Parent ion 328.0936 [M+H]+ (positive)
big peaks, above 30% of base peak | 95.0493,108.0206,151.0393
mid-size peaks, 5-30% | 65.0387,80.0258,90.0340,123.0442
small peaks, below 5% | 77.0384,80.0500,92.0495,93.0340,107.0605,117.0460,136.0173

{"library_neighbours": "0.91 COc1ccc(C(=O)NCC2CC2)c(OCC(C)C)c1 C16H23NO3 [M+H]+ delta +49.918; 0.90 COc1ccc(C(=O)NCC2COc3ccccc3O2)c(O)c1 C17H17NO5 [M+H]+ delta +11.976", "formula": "C16H13N3O5", "smiles": "COc1ccc(C(=O)Nc2cccc(-c3noc(=O)[nH]3)c2)c(O)c1", "name": "2-hydroxy-4-methoxy-N-[3-(5-oxo-4,5-dihydro-1,2,4-oxadiazol-3-yl)phenyl]benzamide", "instrument": "Bruker timsTOF Pro 2", "collision_energy": "60 eV", "ccs": "181.9"}
